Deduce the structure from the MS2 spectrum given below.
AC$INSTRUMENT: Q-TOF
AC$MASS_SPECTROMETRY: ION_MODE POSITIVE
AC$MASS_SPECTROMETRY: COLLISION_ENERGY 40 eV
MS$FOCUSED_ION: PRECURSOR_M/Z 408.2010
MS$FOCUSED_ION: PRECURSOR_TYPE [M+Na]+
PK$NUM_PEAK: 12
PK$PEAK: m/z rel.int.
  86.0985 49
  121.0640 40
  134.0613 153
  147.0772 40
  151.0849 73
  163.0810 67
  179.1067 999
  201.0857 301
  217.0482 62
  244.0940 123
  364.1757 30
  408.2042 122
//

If [M+Na]+ is correct, the neutral compound is 408.2010 - 22.9892 = 385.2118 Da.
Formula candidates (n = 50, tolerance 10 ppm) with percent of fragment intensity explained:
C20H27N5O3 +1.0 ppm, 96%
C18H29F2N5S +1.6 ppm, 94%
C17H28FN5O4 -2.0 ppm, 94%
C18H32N3O4P -3.3 ppm, 94%
Of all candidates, C20H27N5O3 explains the product ions best (+1.0 ppm, RDBE 10).
Peak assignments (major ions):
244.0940 C12H15NNaO3+, loss of C8H12N4
179.1067 C11H15O2+, loss of C9H12N5NaO
151.0849 C6H12N2NaO+, loss of C14H15N3O2
147.0772 C8H12NaO+, loss of C12H15N5O2
121.0640 C8H9O+, loss of C12H18N5NaO2
Substructure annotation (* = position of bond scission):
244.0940 *C(=O)NC(C)c1ccc(OC)c(OC)c1C
179.1067 *C(C)c1ccc(OC)c(OC)c1C
Identified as N-[1-(3,4-dimethoxy-2-methylphenyl)ethyl]-4-(pyrimidin-2-yl)piperazine-1-carboxamide (C20H27N5O3); SMILES: COc1ccc(C(C)NC(=O)N2CCN(c3ncccn3)CC2)c(C)c1OC
